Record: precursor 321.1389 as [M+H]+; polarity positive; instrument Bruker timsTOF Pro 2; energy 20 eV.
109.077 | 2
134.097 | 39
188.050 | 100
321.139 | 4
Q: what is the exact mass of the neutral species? 320.1307
Based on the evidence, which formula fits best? C15H20N4O2S
Exercise: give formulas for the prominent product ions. 134.097 C9H12N+
Propose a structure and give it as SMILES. c1cccc2c1CN(S(=O)(=O)NCCCn1cccn1)CC2
